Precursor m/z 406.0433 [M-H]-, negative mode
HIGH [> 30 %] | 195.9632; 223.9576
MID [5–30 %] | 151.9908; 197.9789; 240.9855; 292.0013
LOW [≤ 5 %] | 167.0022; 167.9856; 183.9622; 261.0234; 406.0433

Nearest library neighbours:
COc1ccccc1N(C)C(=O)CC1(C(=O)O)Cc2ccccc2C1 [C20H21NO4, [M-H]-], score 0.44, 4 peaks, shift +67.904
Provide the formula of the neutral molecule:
C18H15ClFN3O3S
Composition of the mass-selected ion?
C18H14ClFN3O3S-
Predicted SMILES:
c1cc(N(CCC(N)=O)C(=O)CSc2nc3cc(Cl)ccc3o2)ccc1F
Instrument:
Bruker timsTOF Pro 2
Energy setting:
20 eV
CCS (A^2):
196.2
